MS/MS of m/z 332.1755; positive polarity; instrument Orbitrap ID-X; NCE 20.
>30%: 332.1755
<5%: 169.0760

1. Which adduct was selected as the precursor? [M+H]+
2. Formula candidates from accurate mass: C21H21N3O (-0.7 ppm), C16H21F4N3 (+3.2 ppm), C14H18FN9 (+3.9 ppm), C10H23F2N5O5 (+4.5 ppm); 17 CHNOPSFCl formulas within 5 ppm
3. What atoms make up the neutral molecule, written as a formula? C21H21N3O
4. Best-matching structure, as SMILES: c1cc(C(=O)NCc2cccnc2-c2ccncc2)ccc1CCC
